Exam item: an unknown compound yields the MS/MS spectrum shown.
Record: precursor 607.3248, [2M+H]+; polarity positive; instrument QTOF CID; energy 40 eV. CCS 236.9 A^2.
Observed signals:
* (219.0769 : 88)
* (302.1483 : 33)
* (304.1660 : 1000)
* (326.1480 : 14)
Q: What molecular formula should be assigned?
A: C16H21N3O3
Q: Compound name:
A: N-[3-acetamido-5-(piperidine-1-carbonyl)phenyl]acetamide
Q: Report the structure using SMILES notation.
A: CC(=O)Nc1cc(NC(C)=O)cc(C(=O)N2CCCCC2)c1
